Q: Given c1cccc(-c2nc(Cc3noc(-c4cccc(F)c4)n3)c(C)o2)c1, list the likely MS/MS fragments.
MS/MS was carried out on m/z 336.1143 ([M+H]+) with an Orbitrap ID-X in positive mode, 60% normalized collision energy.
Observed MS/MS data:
43.0176   6%
69.0331   4%
104.0491   45%
105.0331   3%
113.0394   24%
123.0237   100%
123.0347   26%
172.0757   14%
